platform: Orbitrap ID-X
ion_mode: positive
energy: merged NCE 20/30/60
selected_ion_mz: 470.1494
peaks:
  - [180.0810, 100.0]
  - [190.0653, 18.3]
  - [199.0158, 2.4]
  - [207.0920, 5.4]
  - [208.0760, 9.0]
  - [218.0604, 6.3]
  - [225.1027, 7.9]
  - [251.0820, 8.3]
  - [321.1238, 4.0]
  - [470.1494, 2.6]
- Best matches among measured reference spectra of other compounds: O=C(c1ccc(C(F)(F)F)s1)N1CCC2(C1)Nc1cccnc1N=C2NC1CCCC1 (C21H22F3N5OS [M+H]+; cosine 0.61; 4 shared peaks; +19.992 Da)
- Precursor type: [M+H]+
- Which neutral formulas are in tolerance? C14H25ClFN9O4S (-0.3 ppm), C19H25Cl2F4N5 (-0.4 ppm), C22H20F5N3O3 (-0.8 ppm), C13H28N9O4PS2 (-4.7 ppm); 146 CHNOPSFCl formulas within 5 ppm
- Formula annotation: C22H20F5N3O3
- Parent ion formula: C22H21F5N3O3+
- Major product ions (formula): 251.0820 C15H11N2O2+; 225.1027 C14H13N2O+; 208.0760 C14H10NO+; 190.0653 C14H8N+; 180.0810 C13H10N+
- What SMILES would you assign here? c12ccccc1-c1ccccc1NC(=O)C2NC(=O)C(C)(C)C(=O)NCC(F)(F)C(F)(F)F
